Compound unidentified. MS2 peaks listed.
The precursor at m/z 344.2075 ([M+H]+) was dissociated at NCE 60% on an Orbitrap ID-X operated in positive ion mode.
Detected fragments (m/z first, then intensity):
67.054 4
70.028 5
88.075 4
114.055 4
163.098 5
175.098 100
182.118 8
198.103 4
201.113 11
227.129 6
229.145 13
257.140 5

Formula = C18H25N5O2
Smiles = CCc1c[nH]c2ncnc(N3CCC(C(=O)N4CCOCC4)CC3)c12
